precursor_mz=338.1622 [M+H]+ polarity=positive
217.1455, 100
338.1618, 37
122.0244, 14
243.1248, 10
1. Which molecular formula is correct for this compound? C18H19N5O2
2. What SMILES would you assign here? CC(C)(C)c1cc(NC(=O)c2ccc(O)nc2)n(-c2ccccn2)n1
3. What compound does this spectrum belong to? N-[3-tert-butyl-1-(pyridin-2-yl)-1H-pyrazol-5-yl]-6-hydroxypyridine-3-carboxamide
4. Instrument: Bruker timsTOF Pro 2
5. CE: 20 eV
6. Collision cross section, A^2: 186.4
